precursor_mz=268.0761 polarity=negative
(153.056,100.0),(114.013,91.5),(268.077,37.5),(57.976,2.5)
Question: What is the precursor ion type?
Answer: [M-H]-
Question: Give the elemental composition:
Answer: C11H15N3O3S
Question: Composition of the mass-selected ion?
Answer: C11H14N3O3S-
Question: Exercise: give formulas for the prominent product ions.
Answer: 153.056 C8H9O3-; 114.013 C3H4N3S-
Question: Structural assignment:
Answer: Cc1nnc(NC(=O)C2CCCCC2C(=O)O)s1
Question: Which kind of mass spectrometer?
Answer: Orbitrap ID-X
Question: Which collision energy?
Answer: 15% (normalized)
